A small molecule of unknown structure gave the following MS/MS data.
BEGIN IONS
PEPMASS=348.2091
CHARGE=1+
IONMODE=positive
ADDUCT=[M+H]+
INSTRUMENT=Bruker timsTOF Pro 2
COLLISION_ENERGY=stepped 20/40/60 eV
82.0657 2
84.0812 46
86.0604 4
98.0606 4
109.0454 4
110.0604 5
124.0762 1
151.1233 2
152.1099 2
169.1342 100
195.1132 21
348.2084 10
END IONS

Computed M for [M+H]+: 348.2091 - 1.0073 = 347.2018
formula_candidates=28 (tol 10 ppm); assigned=C19H26FN3O2; error=+2.6 ppm; rdbe=8
Peak-by-peak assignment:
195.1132 C10H15N2O2+, loss of C9H12FN
169.1342 C9H17N2O+, loss of C10H10FNO
110.0604 C6H8NO+, loss of C13H19FN2O
109.0454 C7H6F+, loss of C12H21N3O2; fluorobenzyl
98.0606 C5H8NO+, loss of C14H19FN2O
86.0604 C4H8NO+, loss of C15H19FN2O
84.0812 C5H10N+, loss of C14H17FN2O2; tetrahydropyridinium (piperidine type)
What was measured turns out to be CC(Cc1ccccc1F)NC(=O)N1CCCC(N2CCCC2=O)C1, i.e. C19H26FN3O2.
